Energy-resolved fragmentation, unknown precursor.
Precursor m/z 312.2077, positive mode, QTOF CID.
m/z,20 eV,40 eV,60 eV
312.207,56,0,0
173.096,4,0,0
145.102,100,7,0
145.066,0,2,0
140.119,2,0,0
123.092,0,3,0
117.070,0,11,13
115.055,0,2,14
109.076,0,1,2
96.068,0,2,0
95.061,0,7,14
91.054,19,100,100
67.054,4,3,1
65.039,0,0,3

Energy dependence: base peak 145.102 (C11H13+) at low CE -> 91.054 (C7H7+) at high CE.
ADDUCT: [M+H]+
FORMULA: C19H25N3O
SMILES: Cn1cc(CCCNC(=O)C2(Cc3ccccc3)CCC2)cn1
